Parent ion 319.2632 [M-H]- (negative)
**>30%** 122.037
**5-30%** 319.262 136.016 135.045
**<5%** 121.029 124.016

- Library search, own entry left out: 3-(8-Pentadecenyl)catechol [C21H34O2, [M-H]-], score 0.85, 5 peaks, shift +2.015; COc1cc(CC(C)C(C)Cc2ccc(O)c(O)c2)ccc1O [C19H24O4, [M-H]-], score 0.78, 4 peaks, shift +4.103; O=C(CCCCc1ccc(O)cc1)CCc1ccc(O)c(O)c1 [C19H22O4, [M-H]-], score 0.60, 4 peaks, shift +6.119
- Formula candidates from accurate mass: C16H37ClN4 (-0.6 ppm), C21H36O2 (-3.3 ppm), C19H35F3 (+4.3 ppm); 4 CHNOPSFCl formulas within 5 ppm
- What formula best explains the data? C21H36O2
- Please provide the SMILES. CCCCCCCCCCCCCCCc1cccc(O)c1O
- What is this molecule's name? 3-Pentadecylcatechol
- Family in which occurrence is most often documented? Anacardiaceae
- Instrument: Orbitrap ID-X
- Collision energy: NCE 60%
